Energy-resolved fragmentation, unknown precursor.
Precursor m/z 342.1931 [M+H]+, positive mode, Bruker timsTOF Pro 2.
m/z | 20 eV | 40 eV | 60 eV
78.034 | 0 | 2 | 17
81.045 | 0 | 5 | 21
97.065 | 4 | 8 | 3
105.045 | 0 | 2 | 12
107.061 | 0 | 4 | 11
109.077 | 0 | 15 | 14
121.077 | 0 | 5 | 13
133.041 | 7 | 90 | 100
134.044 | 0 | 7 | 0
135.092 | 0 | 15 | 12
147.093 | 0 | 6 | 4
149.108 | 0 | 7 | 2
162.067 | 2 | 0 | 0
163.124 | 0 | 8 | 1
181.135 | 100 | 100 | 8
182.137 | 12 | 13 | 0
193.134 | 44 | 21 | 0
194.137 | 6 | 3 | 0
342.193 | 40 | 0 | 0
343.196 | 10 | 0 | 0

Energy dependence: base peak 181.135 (C10H17N2O+) at low CE -> 133.041 (C7H5N2O+) at high CE.
FRAGMENTS: 193.134 C11H17N2O+; 181.135 C10H17N2O+; 135.092 C8H11N2+; 133.041 C7H5N2O+; 121.077 C7H9N2+; 109.077 C6H9N2+; 107.061 C6H7N2+; 105.045 C6H5N2+
FORMULA: C18H23N5O2
SMILES: CCn1nccc1C1OCCCC1CNC(=O)c1ccc(C#N)n1C
